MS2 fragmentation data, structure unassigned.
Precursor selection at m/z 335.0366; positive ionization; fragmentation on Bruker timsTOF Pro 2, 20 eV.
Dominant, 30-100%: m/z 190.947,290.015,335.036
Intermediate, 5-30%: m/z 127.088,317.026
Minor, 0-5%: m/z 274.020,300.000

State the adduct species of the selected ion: [M+H]+. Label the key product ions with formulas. 317.026 C13H12Cl2FN2O2+, 290.015 C12H11Cl2FNO2+, 190.947 C7H2Cl2FO+. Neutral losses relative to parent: H2O (water) to 317.026, CH3NO (formamide (or NH3 + CO)) to 290.015. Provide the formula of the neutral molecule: C13H13Cl2FN2O3. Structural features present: amide; alcohol; benzene ring; piperidine; aryl fluoride; aryl chloride. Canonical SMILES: NC(=O)C1(O)CCCN(C(=O)c2cc(F)c(Cl)cc2Cl)C1.
